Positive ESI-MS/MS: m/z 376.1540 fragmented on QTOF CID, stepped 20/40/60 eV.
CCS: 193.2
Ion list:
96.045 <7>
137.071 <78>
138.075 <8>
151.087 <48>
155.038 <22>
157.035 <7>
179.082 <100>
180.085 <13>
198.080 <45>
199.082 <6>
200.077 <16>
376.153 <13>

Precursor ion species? [M+H]+
Precursor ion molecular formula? C18H23ClN5O2+
Fragment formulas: 179.082 C9H11N2O2+; 151.087 C8H11N2O+; 137.071 C7H9N2O+
How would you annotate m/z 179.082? C9H11N2O2+
Neutral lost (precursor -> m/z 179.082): C9H12ClN3
Deduce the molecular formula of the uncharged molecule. C18H22ClN5O2
How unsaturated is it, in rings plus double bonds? 10
Groups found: amide, pyridine, piperazine, pyrimidine, aryl chloride
Proposed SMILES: N1(C(=O)CCc2c(C)nc(C)[nH]c2=O)CCN(c2ncccc2Cl)CC1
